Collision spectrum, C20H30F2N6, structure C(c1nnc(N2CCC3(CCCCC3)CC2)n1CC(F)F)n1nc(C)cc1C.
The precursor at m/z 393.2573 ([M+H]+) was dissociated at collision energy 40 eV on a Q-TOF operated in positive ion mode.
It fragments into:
(109.077,0.13) C6H9N2+ / (161.064,0.07) C5H7F2N4+ / (175.098,0.41) C9H11N4+ / (178.160,0.12) / (233.177,0.08) C13H21N4+ / (265.183,0.19) C14H22FN4+ / (277.183,0.29) C15H22FN4+ / (285.189,0.44) C14H23F2N4+ / (297.189,0.34) C15H23F2N4+ / (353.246,0.37) C20H29N6+ / (373.252,0.65) C20H30FN6+ / (393.258,1.00) C20H31F2N6+
CCS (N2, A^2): 197.2
